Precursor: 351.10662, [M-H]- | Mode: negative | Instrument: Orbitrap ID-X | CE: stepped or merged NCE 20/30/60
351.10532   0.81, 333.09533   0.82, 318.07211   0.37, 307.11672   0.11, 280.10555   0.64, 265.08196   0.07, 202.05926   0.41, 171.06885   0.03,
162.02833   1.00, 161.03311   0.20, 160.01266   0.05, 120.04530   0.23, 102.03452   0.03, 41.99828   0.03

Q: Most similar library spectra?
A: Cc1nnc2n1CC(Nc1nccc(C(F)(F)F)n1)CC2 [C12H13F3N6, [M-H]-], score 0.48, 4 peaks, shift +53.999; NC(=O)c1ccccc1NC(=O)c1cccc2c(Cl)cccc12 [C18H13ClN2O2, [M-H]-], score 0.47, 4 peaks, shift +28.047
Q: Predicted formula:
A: C16H15F3N4O2
Q: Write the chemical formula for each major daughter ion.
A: 333.09533 C16H12F3N4O-; 318.07211 C15H9F3N4O-; 307.11672 C15H14F3N4-; 280.10555 C14H13F3N3-; 202.05926 C8H7F3N3-; 162.02833 C5H3F3N3-; 161.03311 C6H4F3N2-; 120.04530 C7H6NO-
Q: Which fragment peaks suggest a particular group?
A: 41.99828 = cyanate
Q: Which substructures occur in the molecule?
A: amide; benzene ring; trifluoromethyl
Q: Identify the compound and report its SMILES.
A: N1(c2cnc(C(F)(F)F)cn2)Cc2c(C(=O)NO)cccc2C1(C)C
